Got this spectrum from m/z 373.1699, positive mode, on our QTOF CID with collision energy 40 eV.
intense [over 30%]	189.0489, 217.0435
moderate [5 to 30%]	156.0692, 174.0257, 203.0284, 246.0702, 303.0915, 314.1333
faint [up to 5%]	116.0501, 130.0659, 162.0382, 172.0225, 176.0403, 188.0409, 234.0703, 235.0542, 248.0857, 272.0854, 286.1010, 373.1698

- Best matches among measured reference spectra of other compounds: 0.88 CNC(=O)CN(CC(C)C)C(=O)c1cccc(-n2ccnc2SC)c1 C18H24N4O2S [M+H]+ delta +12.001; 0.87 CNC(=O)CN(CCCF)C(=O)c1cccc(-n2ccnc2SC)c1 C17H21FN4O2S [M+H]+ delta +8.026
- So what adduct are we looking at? [M+H]+
- Theoretical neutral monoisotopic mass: 372.1620
- what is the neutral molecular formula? C19H24N4O2S
- Identify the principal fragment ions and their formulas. 314.1333 C17H20N3OS+, 303.0915 C14H15N4O2S+, 246.0702 C12H12N3OS+, 217.0435 C11H9N2OS+, 203.0284 C10H7N2OS+, 189.0489 C10H9N2S+, 174.0257 C9H6N2S+, 156.0692 C10H8N2+
- How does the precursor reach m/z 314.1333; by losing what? C2H5NO
- Enter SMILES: O=C(CN(CC(=C)CC)C(=O)c1cccc(-n2ccnc2SC)c1)NC
- Can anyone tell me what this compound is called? N-methyl-2-[N-(2-methylidenebutyl)-1-{3-[2-(methylsulfanyl)-1H-imidazol-1-yl]phenyl}formamido]acetamide
